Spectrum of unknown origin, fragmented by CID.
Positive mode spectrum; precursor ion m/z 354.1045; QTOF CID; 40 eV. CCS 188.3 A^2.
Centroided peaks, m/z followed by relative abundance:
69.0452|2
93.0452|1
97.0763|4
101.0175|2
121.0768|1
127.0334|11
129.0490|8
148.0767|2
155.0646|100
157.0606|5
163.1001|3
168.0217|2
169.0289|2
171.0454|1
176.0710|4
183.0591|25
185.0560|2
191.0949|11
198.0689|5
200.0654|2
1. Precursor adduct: [M+H]+
2. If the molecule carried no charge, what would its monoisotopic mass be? 353.0965
3. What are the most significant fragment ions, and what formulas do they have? 198.0689 C8H12N3OS+; 183.0591 C8H11N2OS+; 176.0710 C10H10NO2+; 155.0646 C7H11N2S+; 129.0490 C5H9N2S+; 127.0334 C5H7N2S+; 97.0763 C5H9N2+
4. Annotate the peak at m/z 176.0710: C10H10NO2+
5. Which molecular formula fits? C16H20ClN3O2S
6. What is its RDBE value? 8
7. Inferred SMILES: CCn1ccnc1SC(C)C(=O)Nc1cc(C)c(Cl)cc1OC
